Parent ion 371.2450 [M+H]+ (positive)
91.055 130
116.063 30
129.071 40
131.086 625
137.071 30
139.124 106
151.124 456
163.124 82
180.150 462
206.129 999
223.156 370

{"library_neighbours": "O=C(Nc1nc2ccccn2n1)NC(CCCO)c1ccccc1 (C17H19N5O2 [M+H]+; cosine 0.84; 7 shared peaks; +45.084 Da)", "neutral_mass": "370.2369", "formula": "C21H30N4O2", "smiles": "CC(C)c1nc2c(n1C)CCN(C(=O)NC(CCCO)c1ccccc1)C2", "name": "N-(4-hydroxy-1-phenylbutyl)-1-methyl-2-(propan-2-yl)-1H,4H,5H,6H,7H-imidazo[4,5-c]pyridine-5-carboxamide", "instrument": "Bruker timsTOF Pro 2", "collision_energy": "40 eV", "ccs": "192.2"}
